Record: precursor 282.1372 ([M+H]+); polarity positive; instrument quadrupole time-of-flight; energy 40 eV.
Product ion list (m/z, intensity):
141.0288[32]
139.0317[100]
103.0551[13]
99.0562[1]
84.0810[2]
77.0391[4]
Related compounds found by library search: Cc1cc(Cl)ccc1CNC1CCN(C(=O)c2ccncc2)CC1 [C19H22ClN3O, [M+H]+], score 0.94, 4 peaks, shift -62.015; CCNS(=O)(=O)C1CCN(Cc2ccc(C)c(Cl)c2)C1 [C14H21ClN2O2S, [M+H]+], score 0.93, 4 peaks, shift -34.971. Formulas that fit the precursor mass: C14H20ClN3O (+1.5 ppm), C12H25ClNO2P (-4.3 ppm), C9H20FN5O2S (-8.0 ppm), C15H15N5O (+8.1 ppm); 20 CHNOPSFCl formulas within 10 ppm. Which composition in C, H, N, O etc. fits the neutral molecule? C14H20ClN3O. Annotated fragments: 139.0317 C8H8Cl+, 103.0551 C8H7+, 77.0391 C6H5+. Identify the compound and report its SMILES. Cc1cc(CNC2CCN(C(N)=O)CC2)ccc1Cl.
